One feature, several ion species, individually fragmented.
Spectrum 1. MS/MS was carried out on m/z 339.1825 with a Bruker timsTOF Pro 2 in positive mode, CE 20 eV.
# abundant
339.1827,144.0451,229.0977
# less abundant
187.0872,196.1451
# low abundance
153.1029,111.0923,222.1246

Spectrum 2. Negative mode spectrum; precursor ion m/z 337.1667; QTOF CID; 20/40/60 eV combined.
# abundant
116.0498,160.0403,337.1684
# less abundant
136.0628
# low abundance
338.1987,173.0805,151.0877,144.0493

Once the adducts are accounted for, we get 338.1752 from 339.1825 as [M+H]+, 338.1740 from 337.1667 as [M-H]-.
Write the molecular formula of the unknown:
C19H22N4O2
Fragment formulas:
from the [M-H]- precursor, 136.0628 C7H8N2O-; 116.0498 C8H6N-
Tentative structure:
Cc1nn(C)c(C)c1C1COCCN1C(=O)c1cc2ccccc2[nH]1
